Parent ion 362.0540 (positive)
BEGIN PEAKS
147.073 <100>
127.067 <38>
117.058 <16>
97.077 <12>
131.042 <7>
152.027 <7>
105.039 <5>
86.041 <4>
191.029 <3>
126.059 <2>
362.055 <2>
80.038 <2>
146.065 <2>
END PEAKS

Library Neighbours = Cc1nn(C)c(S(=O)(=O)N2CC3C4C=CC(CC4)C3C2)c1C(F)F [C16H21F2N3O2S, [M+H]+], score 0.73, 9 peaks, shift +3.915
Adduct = [M+H]+
Neutral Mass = 361.0463
Formula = C14H14ClF2N3O2S
Fragments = 147.073 C6H9F2N2+, 131.042 C5H5F2N2+, 117.058 C8H7N+, 97.077 C5H9N2+
Smiles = Cc1nn(C)c(S(=O)(=O)N2Cc3cccc(Cl)c3C2)c1C(F)F
Instrument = Bruker timsTOF Pro 2
Collision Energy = 40 eV
Ccs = 175.9
